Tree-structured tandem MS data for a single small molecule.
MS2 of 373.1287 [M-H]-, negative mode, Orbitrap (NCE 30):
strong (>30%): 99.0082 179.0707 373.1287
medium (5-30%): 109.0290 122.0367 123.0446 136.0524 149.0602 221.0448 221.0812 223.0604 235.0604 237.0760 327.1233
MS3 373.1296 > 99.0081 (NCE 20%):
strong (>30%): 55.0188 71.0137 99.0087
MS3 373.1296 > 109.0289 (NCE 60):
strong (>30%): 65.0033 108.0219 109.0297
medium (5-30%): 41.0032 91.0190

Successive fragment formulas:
C20H21O7- -(C16H18O4)-> C4H3O3-
C20H21O7- -(C14H16O5)-> C6H5O2-
1. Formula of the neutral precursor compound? C20H22O7
2. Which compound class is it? Lignans, neolignans and related compounds > Furanoid lignans > Tetrahydrofuran lignans
3. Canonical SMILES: COc1cc(CC2COC(=O)C2(O)Cc2ccc(O)c(OC)c2)ccc1O
